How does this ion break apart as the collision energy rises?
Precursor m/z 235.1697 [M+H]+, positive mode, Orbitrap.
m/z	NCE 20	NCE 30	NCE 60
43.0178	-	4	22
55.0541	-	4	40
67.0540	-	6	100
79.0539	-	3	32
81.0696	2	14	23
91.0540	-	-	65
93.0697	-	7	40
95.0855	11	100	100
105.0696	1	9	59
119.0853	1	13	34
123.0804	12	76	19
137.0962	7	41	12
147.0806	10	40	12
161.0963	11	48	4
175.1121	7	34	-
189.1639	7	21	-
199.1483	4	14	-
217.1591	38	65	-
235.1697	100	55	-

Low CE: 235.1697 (C15H23O2+) most intense. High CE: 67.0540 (C5H7+) most intense.
FORMULA	C15H22O2
CLASS	Sesquiterpenoids
NAME	Isopetasol
SMILES	CC(C)=C1CC2(C)C(=CC1=O)CCC(O)C2C
